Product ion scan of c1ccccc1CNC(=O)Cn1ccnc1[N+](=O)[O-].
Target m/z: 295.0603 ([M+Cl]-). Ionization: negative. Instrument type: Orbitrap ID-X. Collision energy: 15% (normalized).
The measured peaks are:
m/e	height
45.9933	100
295.0593	27
277.0498	11
139.0037	6
249.0546	4
